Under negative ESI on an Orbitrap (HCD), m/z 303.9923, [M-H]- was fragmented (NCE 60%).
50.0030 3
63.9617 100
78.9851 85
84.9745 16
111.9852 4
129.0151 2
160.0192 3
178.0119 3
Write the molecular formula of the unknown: C11H9F2NO3S2. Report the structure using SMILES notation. CS(=O)(=O)Nc1sccc1Oc1ccc(F)cc1F.
